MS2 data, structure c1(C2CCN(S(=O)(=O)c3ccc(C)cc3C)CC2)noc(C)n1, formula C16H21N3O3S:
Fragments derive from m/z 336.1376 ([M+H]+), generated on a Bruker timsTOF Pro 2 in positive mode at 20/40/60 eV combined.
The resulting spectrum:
- ABUNDANT (over 30%): 294.128 [C14H20N3O2S+] 336.139 [C16H22N3O3S+] 105.070 [C8H9+]
- LESS ABUNDANT (5 to 30%): 169.032 [C8H9O2S+] 124.087 [C6H10N3+] 79.054 82.065 [C5H8N+] 77.040 [C6H5+] 167.106 166.098 [C8H12N3O+] 108.068 [C6H8N2+] 296.120 125.095
- LOW ABUNDANCE (up to 5%): 103.054 [C8H7+]
CCS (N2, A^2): 174.0
